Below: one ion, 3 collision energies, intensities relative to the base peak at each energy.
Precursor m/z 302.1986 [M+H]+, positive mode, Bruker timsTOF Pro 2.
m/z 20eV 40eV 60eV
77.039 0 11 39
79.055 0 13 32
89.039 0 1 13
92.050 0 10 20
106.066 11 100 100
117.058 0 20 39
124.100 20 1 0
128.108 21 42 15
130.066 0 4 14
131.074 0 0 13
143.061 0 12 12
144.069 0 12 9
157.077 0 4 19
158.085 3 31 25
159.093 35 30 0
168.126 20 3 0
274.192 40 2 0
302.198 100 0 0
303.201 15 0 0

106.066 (C7H8N+) becomes the base peak at high energy, while 302.198 (C16H24N5O+) holds that role at low energy.
- Annotate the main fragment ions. 128.108 C7H14NO+; 106.066 C7H8N+; 92.050 C6H6N+; 89.039 C7H5+; 79.055 C6H7+; 77.039 C6H5+
- What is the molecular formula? C16H23N5O
- Give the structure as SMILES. c1(C)ncccc1Cn1cc(CN2CC(C)OC(C)C2)nn1
